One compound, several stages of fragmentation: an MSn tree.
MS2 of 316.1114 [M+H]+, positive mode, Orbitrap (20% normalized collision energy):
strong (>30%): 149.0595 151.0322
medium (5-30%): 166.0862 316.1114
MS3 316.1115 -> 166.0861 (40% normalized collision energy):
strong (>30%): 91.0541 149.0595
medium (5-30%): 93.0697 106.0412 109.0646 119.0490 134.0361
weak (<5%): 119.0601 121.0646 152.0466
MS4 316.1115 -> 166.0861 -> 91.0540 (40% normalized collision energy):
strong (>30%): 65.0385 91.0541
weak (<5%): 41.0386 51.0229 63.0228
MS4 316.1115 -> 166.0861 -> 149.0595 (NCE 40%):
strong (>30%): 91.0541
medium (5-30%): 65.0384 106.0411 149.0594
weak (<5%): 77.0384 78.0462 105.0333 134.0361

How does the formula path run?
C16H18N3O2S+ -(C7H6N2S)-> C9H12NO2+ -(C2H5NO2)-> C7H7+
C16H18N3O2S+ -(C7H6N2S)-> C9H12NO2+ -(H3N)-> C9H9O2+
{"formula": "C16H17N3O2S", "smiles": "C(=S)(NC(=O)c1cccc(C)c1OC)Nc1cccc(C)n1"}
